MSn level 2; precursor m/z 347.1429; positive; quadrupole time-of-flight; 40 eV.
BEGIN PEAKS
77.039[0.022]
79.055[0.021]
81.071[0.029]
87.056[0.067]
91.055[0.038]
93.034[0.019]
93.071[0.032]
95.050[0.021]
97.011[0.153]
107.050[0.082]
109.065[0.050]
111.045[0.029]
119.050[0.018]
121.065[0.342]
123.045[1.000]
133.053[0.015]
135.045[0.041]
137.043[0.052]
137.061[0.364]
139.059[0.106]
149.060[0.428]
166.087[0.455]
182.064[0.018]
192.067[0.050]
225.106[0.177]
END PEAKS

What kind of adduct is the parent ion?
[M+H]+
Monoisotopic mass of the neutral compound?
346.1351
Candidate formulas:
C13H25F2O6P (-0.2 ppm), C18H22N2O3S (+1.5 ppm), C15H29ClF2S2 (-3.2 ppm), C10H19ClN10O2 (-7.1 ppm); 78 CHNOPSFCl formulas within 10 ppm
State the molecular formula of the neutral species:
C18H22N2O3S
Peak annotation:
166.087 C9H12NO2+; 149.060 C9H9O2+; 137.061 C8H9O2+; 123.045 C7H7O2+; 121.065 C8H9O+
Notes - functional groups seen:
phenol; urea; benzene ring; thiophene
Q: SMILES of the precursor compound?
CC(CNC(=O)N1CCOc2cc(O)ccc2C1)Cc1cccs1
